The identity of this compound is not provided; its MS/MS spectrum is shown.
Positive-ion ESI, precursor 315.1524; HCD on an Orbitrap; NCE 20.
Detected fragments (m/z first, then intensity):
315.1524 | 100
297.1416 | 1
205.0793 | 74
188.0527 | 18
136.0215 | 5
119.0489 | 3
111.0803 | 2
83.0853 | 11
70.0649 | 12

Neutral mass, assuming [M+H]+: 315.1524 - 1.0073 = 314.1451 Da.
Even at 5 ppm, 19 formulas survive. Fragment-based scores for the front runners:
C10H18N8O4 +0.1 ppm, 96%
C18H22N2OS -0.5 ppm, 100%
C12H21F3N2O4 -0.7 ppm, 94%
C11H19FN8S +4.4 ppm, 95%
Assigning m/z 136.0215 as C7H6NS+ works for C18H22N2OS; the same peak has no subformula in C10H18N8O4.
The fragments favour C18H22N2OS (-0.5 ppm; RDBE 9).
Here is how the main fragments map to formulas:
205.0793 C11H13N2S+, loss of C7H10O
188.0527 C11H10NS+, loss of C7H13NO
136.0215 C7H6NS+, loss of C11H17NO
83.0853 C6H11+, loss of C12H12N2OS
70.0649 C4H8N+, loss of C14H15NOS; pyrrolinium (proline/pyrrolidine immonium)
Substructures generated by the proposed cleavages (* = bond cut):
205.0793 *N1CCCC1c1nc2ccccc2s1
188.0527 *CCCC(*)c1nc2ccccc2s1
136.0215 *c1nc2ccccc2s1
83.0853 *C1CCCCC1
Taken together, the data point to O=C(C1CCCCC1)N1CCCC1c1nc2ccccc2s1 (C18H22N2OS).
